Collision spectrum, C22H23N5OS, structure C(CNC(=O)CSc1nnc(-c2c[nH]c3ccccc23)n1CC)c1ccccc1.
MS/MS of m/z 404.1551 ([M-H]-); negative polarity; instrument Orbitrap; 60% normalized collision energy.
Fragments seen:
'57.9752' '16' = CNS-, '141.0456' '100', '214.0319' '14', '227.0396' '5' = C11H7N4S-, '241.0555' '7' = C12H9N4S-, '242.0634' '72'
